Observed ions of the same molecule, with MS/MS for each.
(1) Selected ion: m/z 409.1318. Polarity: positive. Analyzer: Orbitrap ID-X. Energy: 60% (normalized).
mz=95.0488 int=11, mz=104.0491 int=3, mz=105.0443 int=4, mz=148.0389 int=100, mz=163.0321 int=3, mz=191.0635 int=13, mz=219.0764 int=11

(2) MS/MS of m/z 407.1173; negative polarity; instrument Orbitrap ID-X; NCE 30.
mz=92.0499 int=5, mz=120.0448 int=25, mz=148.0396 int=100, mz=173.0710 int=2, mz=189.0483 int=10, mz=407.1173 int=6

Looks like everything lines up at 408.1245 from 409.1318 as [M+H]+, 408.1246 from 407.1173 as [M-H]- neutral.
FORMULA: C21H20N4O3S
FRAGMENTS: from the [M-H]- precursor, 189.0483 C10H9N2S-; 92.0499 C6H6N-
SMILES: O=C(Cn1c(=O)oc2ccccc21)NCCn1nc(-c2cccs2)cc1C1CC1
